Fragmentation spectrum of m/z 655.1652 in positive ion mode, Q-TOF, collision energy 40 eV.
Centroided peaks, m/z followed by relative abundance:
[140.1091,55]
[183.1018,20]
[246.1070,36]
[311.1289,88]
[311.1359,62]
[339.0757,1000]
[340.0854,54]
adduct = [2M+Na]+
neutral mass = 316.0882
precursor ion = C32H32N4NaO6S2+
formula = C16H16N2O3S
rdbe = 10
smiles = C(CCO)Sc1nc2ccccc2c(=O)n1Cc1ccco1
